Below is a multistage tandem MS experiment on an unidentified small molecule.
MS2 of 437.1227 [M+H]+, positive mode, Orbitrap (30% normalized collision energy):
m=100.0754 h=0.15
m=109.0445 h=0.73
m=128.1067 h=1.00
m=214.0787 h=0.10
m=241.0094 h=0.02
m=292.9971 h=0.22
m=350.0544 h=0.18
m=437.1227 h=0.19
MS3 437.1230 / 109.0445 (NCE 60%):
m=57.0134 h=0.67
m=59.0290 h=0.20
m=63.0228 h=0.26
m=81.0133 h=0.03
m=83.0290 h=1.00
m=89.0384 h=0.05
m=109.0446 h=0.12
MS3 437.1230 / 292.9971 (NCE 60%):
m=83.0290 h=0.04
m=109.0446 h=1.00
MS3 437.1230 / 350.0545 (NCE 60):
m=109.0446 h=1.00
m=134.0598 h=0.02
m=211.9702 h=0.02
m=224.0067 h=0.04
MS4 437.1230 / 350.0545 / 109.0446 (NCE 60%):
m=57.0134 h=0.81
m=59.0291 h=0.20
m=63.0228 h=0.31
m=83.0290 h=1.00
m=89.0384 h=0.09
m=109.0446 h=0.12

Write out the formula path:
C21H27BrFN2O2+, minus C14H21BrN2O2 gives C7H6F+
C21H27BrFN2O2+, minus C7H16N2O gives C14H11BrFO+
C21H27BrFN2O2+, minus C4H9NO gives C17H18BrFNO+, minus C10H12BrNO gives C7H6F+
Formula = C21H26BrFN2O2
Smiles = O1CCN(CCCNCc2cc(Br)ccc2OCc2ccccc2F)CC1
